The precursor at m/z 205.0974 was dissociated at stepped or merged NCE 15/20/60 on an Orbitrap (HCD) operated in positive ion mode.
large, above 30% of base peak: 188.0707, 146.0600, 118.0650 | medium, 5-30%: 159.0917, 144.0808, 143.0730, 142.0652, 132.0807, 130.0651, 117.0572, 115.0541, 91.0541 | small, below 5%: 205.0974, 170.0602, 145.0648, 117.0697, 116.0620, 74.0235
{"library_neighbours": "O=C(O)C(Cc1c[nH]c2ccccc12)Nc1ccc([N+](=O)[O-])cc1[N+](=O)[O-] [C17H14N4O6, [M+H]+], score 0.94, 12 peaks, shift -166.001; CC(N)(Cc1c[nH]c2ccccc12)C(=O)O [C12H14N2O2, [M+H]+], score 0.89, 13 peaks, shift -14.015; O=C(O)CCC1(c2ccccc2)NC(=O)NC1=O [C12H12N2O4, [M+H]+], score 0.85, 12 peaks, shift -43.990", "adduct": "[M+H]+", "formula": "C11H12N2O2", "fragments": "188.0707 C11H10NO2+; 143.0730 C10H9N+; 118.0650 C8H8N+; 117.0572 C8H7N+; 115.0541 C9H7+", "neutral_losses": "H3N (ammonia) to 188.0707", "diagnostic_ions": "159.0917 = tryptophan immonium; 130.0651 = indolylmethyl (quinolinium)", "class": "Indoles and derivatives / Indolyl carboxylic acids and derivatives", "name": "tryptophan", "smiles": "NC(Cc1c[nH]c2ccccc12)C(=O)O", "reported_from": "Atractylodes lancea, Solanum lycopersicum, Caenorhabditis elegans and 29 more"}
